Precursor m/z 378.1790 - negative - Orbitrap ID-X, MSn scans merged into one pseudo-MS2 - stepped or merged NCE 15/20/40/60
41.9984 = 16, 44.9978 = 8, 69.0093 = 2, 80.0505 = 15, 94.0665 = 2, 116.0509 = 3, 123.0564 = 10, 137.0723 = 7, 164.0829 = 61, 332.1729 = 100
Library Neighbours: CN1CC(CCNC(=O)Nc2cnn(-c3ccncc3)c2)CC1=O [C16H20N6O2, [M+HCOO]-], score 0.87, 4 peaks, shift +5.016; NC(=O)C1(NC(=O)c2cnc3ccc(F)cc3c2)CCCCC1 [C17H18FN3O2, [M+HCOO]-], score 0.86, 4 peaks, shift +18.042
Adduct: [M+HCOO]-
Formula: C16H23N5O3
Fragments: 332.1729 C16H22N5O3-, 164.0829 C8H10N3O-, 41.9984 CNO-
Diagnostic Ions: 41.9984 = cyanate
Groups: amide, lactam, pyrazole
Smiles: CC1=NNC(=O)C1CCNC(=O)c1nn(C)c2c1CC(C)OC2C
